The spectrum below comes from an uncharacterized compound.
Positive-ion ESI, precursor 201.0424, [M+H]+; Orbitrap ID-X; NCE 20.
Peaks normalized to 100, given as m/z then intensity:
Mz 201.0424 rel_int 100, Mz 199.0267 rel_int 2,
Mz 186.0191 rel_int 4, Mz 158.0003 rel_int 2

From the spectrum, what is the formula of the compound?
C8H9ClN2O2
Compound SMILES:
n1cc(C(=O)O)cc(Cl)c1N(C)C
